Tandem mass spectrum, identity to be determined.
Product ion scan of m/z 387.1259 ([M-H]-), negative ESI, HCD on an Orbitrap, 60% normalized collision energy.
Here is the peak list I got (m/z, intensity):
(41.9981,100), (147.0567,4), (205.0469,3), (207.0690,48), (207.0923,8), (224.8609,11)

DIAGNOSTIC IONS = 41.9981 = cyanate
FORMULA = C22H17FN4O2
RDBE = 16
GROUPS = lactam, urea, benzene ring, aryl fluoride
SMILES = O=C(Nc1ccccc1F)NC1N=C(c2ccccc2)c2ccccc2NC1=O
